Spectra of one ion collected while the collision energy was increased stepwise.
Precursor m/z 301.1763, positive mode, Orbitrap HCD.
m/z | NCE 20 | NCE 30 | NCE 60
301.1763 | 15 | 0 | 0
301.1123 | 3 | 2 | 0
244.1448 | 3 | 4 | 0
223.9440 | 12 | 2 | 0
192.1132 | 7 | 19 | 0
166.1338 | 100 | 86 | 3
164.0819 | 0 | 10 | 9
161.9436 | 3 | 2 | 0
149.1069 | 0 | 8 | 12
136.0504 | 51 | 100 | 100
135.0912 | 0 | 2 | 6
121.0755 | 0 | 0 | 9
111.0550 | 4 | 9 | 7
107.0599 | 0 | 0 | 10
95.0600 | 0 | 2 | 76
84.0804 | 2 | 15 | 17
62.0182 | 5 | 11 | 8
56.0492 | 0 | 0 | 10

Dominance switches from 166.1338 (C9H16N3+) to 136.0504 (C6H6N3O+) across the collision energy range.
ADDUCT	[M+H]+
FRAGMENTS	192.1132 C10H14N3O+; 166.1338 C9H16N3+; 149.1069 C9H13N2+; 136.0504 C6H6N3O+; 95.0600 C5H7N2+; 84.0804 C5H10N+; 56.0492 C3H6N+
FORMULA	C15H20N6O
SMILES	Cc1nccc(NC(=O)N2CCC(c3cnn(C)c3)CC2)n1
